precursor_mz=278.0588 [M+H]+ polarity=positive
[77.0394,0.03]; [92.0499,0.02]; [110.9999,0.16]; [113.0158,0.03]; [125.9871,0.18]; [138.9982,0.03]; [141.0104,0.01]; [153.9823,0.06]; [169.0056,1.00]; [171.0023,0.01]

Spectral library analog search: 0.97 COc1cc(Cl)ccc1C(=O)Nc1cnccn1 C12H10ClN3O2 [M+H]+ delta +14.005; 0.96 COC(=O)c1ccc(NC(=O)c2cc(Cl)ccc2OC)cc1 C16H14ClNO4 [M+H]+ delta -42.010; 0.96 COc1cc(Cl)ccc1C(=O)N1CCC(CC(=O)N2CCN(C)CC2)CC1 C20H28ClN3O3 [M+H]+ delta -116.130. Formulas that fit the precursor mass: C14H12ClNO3 (+3.4 ppm), C9H12FN3O4S (-6.2 ppm), C9H13Cl2N5O (+6.5 ppm), C9H12ClF4NO2 (+8.1 ppm), C7H9ClFN7O2 (+9.0 ppm); 43 CHNOPSFCl formulas within 10 ppm. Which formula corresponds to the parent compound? C14H12ClNO3. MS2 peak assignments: 169.0056 C8H6ClO2+, 153.9823 C7H3ClO2+, 125.9871 C6H3ClO+, 113.0158 C6H6Cl+, 110.9999 C6H4Cl+, 77.0394 C6H5+. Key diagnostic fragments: 77.0394 = phenyl. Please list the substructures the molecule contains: ester; methoxy; benzene ring; pyridine; aryl chloride. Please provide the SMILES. c1ccnc(COC(=O)c2ccc(Cl)cc2OC)c1. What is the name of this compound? (pyridin-2-yl)methyl 4-chloro-2-methoxybenzoate. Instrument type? Bruker timsTOF Pro 2. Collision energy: 40 eV. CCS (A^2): 160.7.
